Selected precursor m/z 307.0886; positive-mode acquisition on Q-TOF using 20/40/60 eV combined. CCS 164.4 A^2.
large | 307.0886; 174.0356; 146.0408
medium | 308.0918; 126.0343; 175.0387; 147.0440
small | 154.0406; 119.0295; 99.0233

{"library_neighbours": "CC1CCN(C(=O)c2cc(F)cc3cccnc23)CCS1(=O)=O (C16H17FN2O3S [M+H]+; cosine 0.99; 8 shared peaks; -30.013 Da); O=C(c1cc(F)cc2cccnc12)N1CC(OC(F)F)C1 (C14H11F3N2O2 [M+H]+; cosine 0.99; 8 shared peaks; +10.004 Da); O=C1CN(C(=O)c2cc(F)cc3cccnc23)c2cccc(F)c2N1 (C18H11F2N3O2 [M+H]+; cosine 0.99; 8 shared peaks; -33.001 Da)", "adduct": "[M+H-NH3]+", "formula": "C18H14FN3O2", "smiles": "N(C(=O)c1cc(F)cc2cccnc12)c1cccc(C)c1C(N)=O", "name": "N-(2-carbamoyl-3-methylphenyl)-6-fluoroquinoline-8-carboxamide"}
